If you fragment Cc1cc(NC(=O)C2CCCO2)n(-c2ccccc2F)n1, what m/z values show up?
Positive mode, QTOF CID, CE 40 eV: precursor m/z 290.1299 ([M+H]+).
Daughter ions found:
STRONG (30-100%) | 192.0936 [C10H11FN3+]
MEDIUM (5-30%) | 71.0487 [C4H7O+],124.0561,145.0763,151.0668,152.0653,165.0825,218.0730 [C11H9FN3O+]
WEAK (0-5%) | 110.0403,111.0479,131.0605,148.0555,175.0671 [C10H8FN2+]
